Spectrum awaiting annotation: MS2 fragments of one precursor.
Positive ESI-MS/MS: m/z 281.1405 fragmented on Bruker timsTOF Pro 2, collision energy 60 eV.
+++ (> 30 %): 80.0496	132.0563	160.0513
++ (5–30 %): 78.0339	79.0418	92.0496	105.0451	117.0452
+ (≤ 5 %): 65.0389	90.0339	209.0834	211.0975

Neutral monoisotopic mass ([M+H]+): 281.1405 - 1.0073 = 280.1332 Da
Accurate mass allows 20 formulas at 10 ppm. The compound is C16H16N4O (+2.9 ppm, 11 rings plus double bonds).
MS2 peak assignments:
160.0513 C8H6N3O+, loss of C8H11N
132.0563 C7H6N3+, loss of C9H11NO
105.0451 C6H5N2+, loss of C10H12N2O
80.0496 C5H6N+, loss of C11H11N3O
79.0418 C5H5N+, loss of C11H12N3O
Pretty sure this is CCCn1c(NC(=O)c2ccncc2)nc2ccccc21 - formula checks out as C16H16N4O.
